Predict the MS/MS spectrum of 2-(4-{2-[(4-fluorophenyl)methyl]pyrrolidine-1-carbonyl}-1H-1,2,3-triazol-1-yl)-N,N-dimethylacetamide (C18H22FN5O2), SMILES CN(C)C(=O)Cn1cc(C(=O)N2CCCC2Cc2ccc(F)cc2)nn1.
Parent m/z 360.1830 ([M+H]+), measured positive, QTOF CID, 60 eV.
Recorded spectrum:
# intense
109.0455 [C7H6F+]	133.0458 [C9H6F+]	174.0722 [C11H9FN+]
# moderate
82.0291 [C4H4NO+]	86.0605 [C4H8NO+]	115.0550	121.0765	125.0715	135.0609 [C9H8F+]	146.0543 [C10H7F+]	147.0607 [C10H8F+]	148.0560 [C9H7FN+]	153.0677	159.0611 [C11H8F+]	161.0637 [C10H8FN+]	162.0713 [C10H9FN+]	185.0640	186.0718 [C12H9FN+]	188.0875 [C12H11FN+]	202.1030
CCS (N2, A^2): 261.1
